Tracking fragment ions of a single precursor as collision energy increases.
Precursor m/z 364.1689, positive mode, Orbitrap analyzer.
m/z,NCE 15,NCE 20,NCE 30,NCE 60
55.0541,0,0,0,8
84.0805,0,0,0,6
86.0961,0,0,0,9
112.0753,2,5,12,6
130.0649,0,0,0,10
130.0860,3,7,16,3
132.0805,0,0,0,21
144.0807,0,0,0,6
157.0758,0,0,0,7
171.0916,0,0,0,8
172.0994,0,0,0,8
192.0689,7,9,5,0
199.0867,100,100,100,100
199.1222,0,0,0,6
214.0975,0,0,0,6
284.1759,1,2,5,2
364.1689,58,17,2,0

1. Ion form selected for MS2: [M+H]+
2. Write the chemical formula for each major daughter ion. 199.0867 C12H11N2O+; 112.0753 C6H10NO+
3. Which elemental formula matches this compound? C18H25N3O3S
4. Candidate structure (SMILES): c1(C)c(C(=O)N(C)CC(C)(C)S(C)(=O)=O)cnn1-c1ccccc1C
